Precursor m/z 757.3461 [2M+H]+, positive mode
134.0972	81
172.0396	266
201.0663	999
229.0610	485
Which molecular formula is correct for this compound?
C21H22N4O3
Which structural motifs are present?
amide, benzene ring, pyridine, pyrrolidine
Any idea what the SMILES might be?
Cn1cccc1C1CCCN1C(=O)CNC(=O)c1cnc2ccccc2c1O
Which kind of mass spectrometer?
Bruker timsTOF Pro 2
CE:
60 eV
CCS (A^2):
262.1
